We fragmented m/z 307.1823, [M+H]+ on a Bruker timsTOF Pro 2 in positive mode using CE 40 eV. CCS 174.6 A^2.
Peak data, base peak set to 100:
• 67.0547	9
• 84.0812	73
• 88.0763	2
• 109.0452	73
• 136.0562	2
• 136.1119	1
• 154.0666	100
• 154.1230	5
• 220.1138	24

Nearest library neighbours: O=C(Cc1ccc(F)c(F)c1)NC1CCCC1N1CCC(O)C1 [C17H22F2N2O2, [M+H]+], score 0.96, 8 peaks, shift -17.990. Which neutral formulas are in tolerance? C10H23FN8S (-0.1 ppm), C17H23FN2O2 (+2.2 ppm), C16H28ClFO2 (-3.8 ppm), C12H24ClFN6 (+5.0 ppm), C12H21F3N6 (-9.7 ppm); 17 CHNOPSFCl formulas within 10 ppm. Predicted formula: C17H23FN2O2. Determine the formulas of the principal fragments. 220.1138 C13H15FNO+, 154.0666 C8H9FNO+, 109.0452 C7H6F+, 84.0812 C5H10N+, 67.0547 C5H7+. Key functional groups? amide, alcohol, tertiary amine, benzene ring, pyrrolidine, aryl fluoride. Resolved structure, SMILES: O=C(Cc1ccc(F)cc1)NC1CCCC1N1CCC(O)C1.
